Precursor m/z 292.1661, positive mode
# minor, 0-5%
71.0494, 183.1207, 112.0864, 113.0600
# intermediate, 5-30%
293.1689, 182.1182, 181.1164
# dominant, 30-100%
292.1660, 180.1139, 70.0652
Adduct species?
[M+H]+
Candidate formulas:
C15H21N3O3 (+1.8 ppm), C12H22FN3O4 (-2.1 ppm), C15H24ClF2N (+7.9 ppm); 14 CHNOPSFCl formulas within 10 ppm
Predicted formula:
C15H21N3O3
Assign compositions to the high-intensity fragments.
182.1182 C10H16NO2+; 180.1139 C9H14N3O+; 70.0652 C4H8N+
Are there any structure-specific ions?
70.0652 = pyrrolinium (proline/pyrrolidine immonium)
What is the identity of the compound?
1-[2-(5-cyclopropyl-1,2,4-oxadiazol-3-yl)pyrrolidin-1-yl]-2-(oxolan-2-yl)ethan-1-one
Identify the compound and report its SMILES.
O=C(CC1CCCO1)N1CCCC1c1noc(C2CC2)n1
Which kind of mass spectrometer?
Bruker timsTOF Pro 2
Collision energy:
20 eV
CCS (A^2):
167.9
